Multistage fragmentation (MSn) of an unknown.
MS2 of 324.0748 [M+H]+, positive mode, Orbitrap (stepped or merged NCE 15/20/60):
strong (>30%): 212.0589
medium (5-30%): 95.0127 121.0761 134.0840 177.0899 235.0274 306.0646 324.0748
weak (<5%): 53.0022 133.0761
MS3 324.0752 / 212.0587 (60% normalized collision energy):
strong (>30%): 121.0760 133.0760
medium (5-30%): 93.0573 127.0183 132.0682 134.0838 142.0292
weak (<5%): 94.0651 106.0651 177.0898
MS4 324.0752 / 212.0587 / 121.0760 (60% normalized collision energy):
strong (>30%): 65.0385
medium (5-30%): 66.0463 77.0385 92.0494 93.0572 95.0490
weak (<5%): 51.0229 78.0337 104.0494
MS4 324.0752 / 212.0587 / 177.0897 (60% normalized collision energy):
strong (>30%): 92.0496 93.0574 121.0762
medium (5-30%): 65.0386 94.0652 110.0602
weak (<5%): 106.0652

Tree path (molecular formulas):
C14H15ClN3O4+, minus C5H4O3 gives C9H11ClN3O+, minus Cl gives C9H11N3O+
Molecular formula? C14H14ClN3O4. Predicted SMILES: O=C1NCCN1c1cc(NC(=O)C2(C(=O)O)CC2)ccc1Cl.
